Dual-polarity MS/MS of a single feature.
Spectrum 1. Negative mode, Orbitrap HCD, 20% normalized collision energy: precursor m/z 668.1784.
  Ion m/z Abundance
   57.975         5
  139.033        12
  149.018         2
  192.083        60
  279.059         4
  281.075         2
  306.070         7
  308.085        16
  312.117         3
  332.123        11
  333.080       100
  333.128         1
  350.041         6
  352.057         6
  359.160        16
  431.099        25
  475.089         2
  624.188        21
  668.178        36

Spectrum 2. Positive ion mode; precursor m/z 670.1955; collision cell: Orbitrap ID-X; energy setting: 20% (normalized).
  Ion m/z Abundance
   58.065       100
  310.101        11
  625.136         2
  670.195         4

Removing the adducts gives 669.1857 from 668.1784 as [M-H]-, 669.1882 from 670.1955 as [M+H]+.
1. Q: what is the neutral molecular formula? C35H32FN5O4S2
2. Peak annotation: from the [M+H]+ precursor, 58.065 C3H8N+
3. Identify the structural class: Organoheterocyclic compounds / Tetrahydroisoquinolines
4. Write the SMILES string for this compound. CN(C)CC#Cc1ccc(OCCCc2sc(N3CCc4cccc(C(=O)Nc5nc6ccccc6s5)c4C3)nc2C(=O)O)c(F)c1
